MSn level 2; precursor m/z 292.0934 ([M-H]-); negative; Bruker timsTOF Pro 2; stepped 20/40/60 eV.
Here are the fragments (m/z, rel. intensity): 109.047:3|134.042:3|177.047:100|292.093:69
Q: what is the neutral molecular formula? C14H16FN3OS
Major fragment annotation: 134.042 C8H5FN-
Any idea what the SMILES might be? c1(C)cc(C(=O)Nc2nc(C(C)(C)C)ns2)ccc1F
